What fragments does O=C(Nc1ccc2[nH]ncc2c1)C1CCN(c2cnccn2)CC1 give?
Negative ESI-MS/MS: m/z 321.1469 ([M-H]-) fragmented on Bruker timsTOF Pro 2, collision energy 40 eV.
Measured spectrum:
strong (>30%): 321.1488 [C17H17N6O-] 132.0568 [C7H6N3-] 94.0414 [C4H4N3-] 158.0359 [C8H4N3O-] 131.0489
medium (5-30%): 105.0467 [C6H5N2-] 104.0508 103.0426 160.0873 [C9H10N3-] 226.0989 [C13H12N3O-] 188.0825 [C10H10N3O-]
weak (<5%): 162.1037 [C9H12N3-] 214.1001 [C12H12N3O-] 158.0708 91.0306 [C5H3N2-]
